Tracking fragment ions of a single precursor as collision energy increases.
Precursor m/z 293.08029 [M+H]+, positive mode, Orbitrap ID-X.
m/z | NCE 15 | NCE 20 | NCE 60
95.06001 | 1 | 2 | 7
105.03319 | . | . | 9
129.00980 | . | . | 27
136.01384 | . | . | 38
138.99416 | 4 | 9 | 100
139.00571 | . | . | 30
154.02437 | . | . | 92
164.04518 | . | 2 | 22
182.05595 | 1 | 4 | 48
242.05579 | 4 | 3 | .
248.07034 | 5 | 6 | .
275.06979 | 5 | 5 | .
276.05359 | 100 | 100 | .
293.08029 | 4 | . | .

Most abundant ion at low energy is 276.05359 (C13H11ClN3O2+); at high energy it is 138.99416 (C7H4ClO+).
Which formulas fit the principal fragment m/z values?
276.05359 C13H11ClN3O2+; 164.04518 C7H6N3O2+; 138.99416 C7H4ClO+; 136.01384 C5H2N3O2+
Suggest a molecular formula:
C13H13ClN4O2
Structure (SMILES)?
CCn1cc(NC(=O)c2ccc(Cl)cc2)c(C(N)=O)n1
